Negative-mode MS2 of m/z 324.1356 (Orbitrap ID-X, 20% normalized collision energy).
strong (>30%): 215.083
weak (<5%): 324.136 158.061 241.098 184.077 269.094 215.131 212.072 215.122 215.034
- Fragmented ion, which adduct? [M-H]-
- Molecular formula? C18H19N3O3
- Which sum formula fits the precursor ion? C18H18N3O3-
- Major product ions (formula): 215.083 C12H11N2O2-
- Top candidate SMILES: CCc1nocc1CN(C)C(=O)c1ccc2c(C)cc(=O)[nH]c2c1
